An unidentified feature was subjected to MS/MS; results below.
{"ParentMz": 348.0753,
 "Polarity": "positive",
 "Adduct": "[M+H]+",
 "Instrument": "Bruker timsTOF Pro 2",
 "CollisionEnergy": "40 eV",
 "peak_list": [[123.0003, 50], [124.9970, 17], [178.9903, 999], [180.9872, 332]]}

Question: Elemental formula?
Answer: C16H14ClN3O4
Question: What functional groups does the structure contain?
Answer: amide; alcohol; benzene ring; pyrrolidine; furan; aryl chloride
Question: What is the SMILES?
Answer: Cc1noc(C2CC(O)CN2C(=O)c2cc3cc(Cl)ccc3o2)n1
